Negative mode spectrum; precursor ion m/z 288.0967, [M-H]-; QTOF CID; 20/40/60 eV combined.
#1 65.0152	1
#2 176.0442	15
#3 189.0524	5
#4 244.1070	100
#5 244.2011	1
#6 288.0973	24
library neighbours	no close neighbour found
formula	C12H14F3N3O2
precursor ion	C12H13F3N3O2-
fragments	244.1070 C11H13F3N3-, 176.0442 C6H5F3N3-
smiles	Cc1nc(N2CCCC(C(=O)O)C2)cc(C(F)(F)F)n1
